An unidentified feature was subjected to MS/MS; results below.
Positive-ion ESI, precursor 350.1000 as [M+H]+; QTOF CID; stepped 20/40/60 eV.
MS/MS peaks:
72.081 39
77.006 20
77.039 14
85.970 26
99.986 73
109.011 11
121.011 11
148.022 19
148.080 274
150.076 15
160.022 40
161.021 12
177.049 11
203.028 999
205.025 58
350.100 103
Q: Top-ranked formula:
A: C16H19N3O2S2
Q: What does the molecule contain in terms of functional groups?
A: urea, benzene ring
Q: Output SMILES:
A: CC1(C)CN(C(=O)Nc2cc(-c3ccccc3)ns2)CCS1=O
